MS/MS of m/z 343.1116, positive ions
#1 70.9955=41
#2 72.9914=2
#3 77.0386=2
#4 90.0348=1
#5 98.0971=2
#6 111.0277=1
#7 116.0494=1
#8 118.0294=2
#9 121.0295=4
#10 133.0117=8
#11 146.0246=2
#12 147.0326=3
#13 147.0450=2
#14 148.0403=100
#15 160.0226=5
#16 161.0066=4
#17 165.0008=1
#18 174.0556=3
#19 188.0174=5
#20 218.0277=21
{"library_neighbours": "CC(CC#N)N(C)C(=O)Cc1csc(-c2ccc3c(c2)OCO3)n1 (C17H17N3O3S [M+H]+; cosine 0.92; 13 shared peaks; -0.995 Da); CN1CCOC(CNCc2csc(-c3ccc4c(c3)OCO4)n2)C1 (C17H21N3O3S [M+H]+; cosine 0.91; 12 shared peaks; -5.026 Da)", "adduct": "[M+H]+", "formula": "C18H18N2O3S", "precursor_ion": "C18H19N2O3S+", "rdbe": "11", "name": "2-[2-(1,3-dioxaindan-5-yl)-1,3-thiazol-4-yl]-N,N-bis(prop-2-en-1-yl)acetamide", "smiles": "C=CCN(CC=C)C(=O)Cc1csc(-c2ccc3c(c2)OCO3)n1", "instrument": "Bruker timsTOF Pro 2", "collision_energy": "60 eV", "ccs": "181.6"}
